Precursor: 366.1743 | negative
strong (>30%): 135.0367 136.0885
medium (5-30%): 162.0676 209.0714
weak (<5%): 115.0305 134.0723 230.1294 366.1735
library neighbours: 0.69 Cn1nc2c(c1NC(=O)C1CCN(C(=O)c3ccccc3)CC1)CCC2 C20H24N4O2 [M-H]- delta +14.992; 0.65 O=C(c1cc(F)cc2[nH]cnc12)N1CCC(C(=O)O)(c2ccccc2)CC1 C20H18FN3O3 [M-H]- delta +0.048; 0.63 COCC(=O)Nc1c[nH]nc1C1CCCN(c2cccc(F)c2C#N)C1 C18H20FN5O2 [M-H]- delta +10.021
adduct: [M-H]-
formula: C20H22FN5O
fragments: 209.0714 C13H9N2O-; 162.0676 C8H8N3O-; 136.0885 C7H10N3-; 135.0367 C7H4FN2-; 115.0305 C7H3N2-
groups: amide; aniline nitrogen; nitrile; benzene ring; piperidine; pyrazole; aryl fluoride
smiles: CC1CC1c1cc(NC(=O)C2CCN(c3ccc(C#N)cc3F)CC2)[nH]n1
instrument: Bruker timsTOF Pro 2
collision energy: 40 eV
ccs: 200.6
